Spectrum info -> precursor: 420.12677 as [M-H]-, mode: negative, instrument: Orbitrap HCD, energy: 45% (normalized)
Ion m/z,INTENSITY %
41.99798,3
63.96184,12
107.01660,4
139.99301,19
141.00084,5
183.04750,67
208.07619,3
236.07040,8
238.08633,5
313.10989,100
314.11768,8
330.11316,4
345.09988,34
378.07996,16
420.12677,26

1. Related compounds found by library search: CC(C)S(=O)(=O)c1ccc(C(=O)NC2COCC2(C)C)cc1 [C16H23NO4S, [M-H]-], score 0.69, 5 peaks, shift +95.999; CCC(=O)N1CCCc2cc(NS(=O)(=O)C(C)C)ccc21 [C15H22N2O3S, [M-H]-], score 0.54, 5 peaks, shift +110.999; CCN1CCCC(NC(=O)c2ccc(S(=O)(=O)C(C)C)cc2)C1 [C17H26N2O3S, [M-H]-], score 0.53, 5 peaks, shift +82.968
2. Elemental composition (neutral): C24H23NO4S
3. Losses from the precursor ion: C3H6 (propene) to 378.07996
4. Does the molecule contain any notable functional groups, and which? amide; sulfone; ketone; benzene ring
5. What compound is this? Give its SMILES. Cc1ccc(NC(=O)c2ccc(S(=O)(=O)C(C)C)cc2)c(C(=O)c2ccccc2)c1
